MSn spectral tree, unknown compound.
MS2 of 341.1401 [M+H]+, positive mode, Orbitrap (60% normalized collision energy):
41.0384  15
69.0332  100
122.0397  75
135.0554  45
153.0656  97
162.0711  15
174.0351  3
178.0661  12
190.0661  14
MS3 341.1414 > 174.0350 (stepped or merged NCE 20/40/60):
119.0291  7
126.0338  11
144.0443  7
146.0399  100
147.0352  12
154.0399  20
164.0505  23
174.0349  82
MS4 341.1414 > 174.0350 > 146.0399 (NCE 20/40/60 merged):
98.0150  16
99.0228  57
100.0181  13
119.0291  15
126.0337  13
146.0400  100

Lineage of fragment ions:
C18H18FN4O2+ -(C8H13N3O)-> C10H5FNO+ -(CO)-> C9H5FN+
{"formula": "C18H17FN4O2", "smiles": "O=C(NCCc1coc(-c2ccc(F)cc2)n1)c1n[nH]c2c1CCC2"}
